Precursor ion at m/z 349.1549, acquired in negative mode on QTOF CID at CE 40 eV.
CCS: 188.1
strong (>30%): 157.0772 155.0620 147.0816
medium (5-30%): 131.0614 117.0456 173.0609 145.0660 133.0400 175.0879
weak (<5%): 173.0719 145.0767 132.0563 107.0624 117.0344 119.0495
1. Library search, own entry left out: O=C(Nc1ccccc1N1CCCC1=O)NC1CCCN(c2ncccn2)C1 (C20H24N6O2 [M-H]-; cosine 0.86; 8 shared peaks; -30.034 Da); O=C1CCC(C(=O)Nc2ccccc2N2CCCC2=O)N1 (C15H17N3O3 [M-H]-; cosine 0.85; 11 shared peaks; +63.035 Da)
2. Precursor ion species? [M-H]-
3. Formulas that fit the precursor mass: C15H23N6O2P (+0.5 ppm), C21H22N2O3 (-2.5 ppm), C11H25F3N4O3S (+6.4 ppm); 54 CHNOPSFCl formulas within 10 ppm
4. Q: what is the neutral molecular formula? C21H22N2O3
5. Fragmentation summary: 173.0609 C11H9O2-, 157.0772 C10H9N2-, 155.0620 C10H7N2-, 147.0816 C10H11O-, 145.0660 C10H9O-, 133.0400 C7H5N2O-, 131.0614 C8H7N2-, 117.0456 C7H5N2-
6. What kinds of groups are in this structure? amide, lactam, benzene ring
7. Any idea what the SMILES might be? O=C(CC1CCOc2ccccc21)Nc1ccccc1N1CCCC1=O
8. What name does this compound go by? 2-(3,4-dihydro-2H-1-benzopyran-4-yl)-N-[2-(2-oxopyrrolidin-1-yl)phenyl]acetamide
